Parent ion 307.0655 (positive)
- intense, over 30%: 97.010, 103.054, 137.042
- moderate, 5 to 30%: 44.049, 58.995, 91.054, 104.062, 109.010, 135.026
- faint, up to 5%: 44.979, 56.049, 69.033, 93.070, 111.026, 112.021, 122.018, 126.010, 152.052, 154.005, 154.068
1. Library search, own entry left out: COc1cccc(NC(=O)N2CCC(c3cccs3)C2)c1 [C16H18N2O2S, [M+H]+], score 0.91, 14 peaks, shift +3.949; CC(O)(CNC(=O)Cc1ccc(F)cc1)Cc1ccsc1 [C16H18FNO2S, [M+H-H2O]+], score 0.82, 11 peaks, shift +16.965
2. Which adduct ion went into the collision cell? [M+H]+
3. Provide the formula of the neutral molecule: C15H15ClN2OS
4. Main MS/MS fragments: 154.068 C8H12NS+; 137.042 C8H9S+; 135.026 C8H7S+; 126.010 C6H5ClN+; 111.026 C6H7S+; 109.010 C6H5S+; 97.010 C5H5S+; 44.049 C2H6N+
5. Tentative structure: O=C(Nc1cccc(Cl)c1)N1CCC(c2ccsc2)C1
6. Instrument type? Orbitrap ID-X
7. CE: NCE 60%
